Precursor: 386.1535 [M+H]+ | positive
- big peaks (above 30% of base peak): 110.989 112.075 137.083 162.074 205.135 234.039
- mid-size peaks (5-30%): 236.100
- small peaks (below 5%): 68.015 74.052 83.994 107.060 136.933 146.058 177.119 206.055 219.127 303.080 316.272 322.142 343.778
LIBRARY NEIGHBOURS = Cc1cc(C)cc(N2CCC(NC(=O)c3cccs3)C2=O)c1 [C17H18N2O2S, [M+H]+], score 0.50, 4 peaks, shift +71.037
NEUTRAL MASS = 385.1460
FORMULA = C20H23N3O3S
FRAGMENTS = 137.083 C8H11NO+; 112.075 C6H10NO+; 110.989 C5H3OS+; 107.060 C6H7N2+; 68.015 C3H2NO+
RDBE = 11
SMILES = CC(NC(=O)c1cccs1)C(=O)N1CCC(C(=O)Nc2ccccc2)CC1
INSTRUMENT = Bruker timsTOF Pro 2
COLLISION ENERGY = stepped 20/40/60 eV
CCS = 271.9
